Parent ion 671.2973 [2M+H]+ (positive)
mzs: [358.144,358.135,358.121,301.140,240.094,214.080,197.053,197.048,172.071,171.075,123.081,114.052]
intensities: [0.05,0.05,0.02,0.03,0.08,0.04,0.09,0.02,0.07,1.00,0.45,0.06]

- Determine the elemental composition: C14H20F3N3O3
- Which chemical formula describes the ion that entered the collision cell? C28H41F6N6O6+
- Identify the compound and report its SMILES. Cc1cc(C(C)NC(=O)NCC(=O)N(C)CC(F)(F)F)c(C)o1
- MS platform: Bruker timsTOF Pro 2
- CE: 40 eV
- Collision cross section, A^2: 246.4
